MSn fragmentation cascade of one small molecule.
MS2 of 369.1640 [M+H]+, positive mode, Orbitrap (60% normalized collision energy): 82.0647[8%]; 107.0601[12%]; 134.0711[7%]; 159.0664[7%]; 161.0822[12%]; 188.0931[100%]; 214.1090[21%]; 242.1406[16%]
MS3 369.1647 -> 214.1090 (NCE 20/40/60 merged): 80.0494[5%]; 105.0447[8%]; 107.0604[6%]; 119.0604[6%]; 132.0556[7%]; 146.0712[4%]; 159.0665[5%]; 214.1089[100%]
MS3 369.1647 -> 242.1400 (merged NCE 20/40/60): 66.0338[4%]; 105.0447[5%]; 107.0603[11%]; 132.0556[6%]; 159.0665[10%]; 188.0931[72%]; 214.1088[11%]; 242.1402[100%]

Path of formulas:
C16H20F3N6O+ -(C5H8F3NO)-> C11H12N5+
C16H20F3N6O+ -(C3H4F3NO)-> C13H16N5+
FORMULA: C16H19F3N6O
SMILES: Cn1nccc1-c1ccc(N2CCC(C(=O)NCC(F)(F)F)CC2)nn1
